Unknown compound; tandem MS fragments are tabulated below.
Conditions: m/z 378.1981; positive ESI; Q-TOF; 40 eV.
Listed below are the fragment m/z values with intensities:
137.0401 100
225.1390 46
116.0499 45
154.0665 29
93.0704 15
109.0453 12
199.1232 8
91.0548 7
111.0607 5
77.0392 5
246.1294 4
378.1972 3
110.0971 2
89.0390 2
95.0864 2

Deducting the [M+H]+ adduct from the precursor gives 378.1981 - 1.0073 = 377.1908 Da.
Formula: C23H24FN3O, +1.3 ppm, RDBE 13 (one of 57 candidates at 10 ppm).
Fragment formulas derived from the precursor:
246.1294 C15H17FNO+, loss of C8H8N2
225.1390 C15H17N2+, loss of C8H8FNO
199.1232 C13H15N2+, loss of C10H10FNO
154.0665 C8H9FNO+, loss of C15H16N2
137.0401 C8H6FO+, loss of C15H19N3
116.0499 C8H6N+, loss of C15H19FN2O
111.0607 C7H8F+, loss of C16H17N3O
109.0453 C7H6F+, loss of C16H19N3O; fluorobenzyl
93.0704 C7H9+, loss of C16H16FN3O
For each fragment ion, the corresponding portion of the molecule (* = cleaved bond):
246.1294 *C1CCC(*)CC(NC(=O)c2ccc(F)cc2C)C1
225.1390 *C1CC2CCC(C1)N2Cc1ccc(C#N)cc1
154.0665 *NC(=O)c1ccc(F)cc1C
137.0401 *C(=O)c1ccc(F)cc1C
Formula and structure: C23H24FN3O; c1c(F)ccc(C(=O)NC2CC3CCC(C2)N3Cc2ccc(C#N)cc2)c1C
